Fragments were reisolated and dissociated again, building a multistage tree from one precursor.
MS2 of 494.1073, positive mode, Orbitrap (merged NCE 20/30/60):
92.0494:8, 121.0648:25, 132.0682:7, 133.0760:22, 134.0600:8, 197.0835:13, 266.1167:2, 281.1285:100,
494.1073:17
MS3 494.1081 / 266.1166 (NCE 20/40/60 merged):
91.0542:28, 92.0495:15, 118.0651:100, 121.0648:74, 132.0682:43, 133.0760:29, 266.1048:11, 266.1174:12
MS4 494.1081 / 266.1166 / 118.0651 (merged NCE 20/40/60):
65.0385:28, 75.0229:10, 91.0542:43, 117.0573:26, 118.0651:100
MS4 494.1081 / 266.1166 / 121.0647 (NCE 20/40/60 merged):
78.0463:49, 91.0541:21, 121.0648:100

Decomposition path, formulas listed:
C25H25BrN3O3+, minus C8H9BrN2O gives C17H16NO2+, minus C9H8O2 gives C8H8N+
C25H25BrN3O3+, minus C8H9BrN2O gives C17H16NO2+, minus C9H7NO gives C8H9O+
{"adduct": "[M+H]+", "formula": "C25H24BrN3O3", "smiles": "COc1ccc(CC(=O)Nc2ccc(C(C)=NNC(=O)Cc3ccc(Br)cc3)cc2)cc1"}
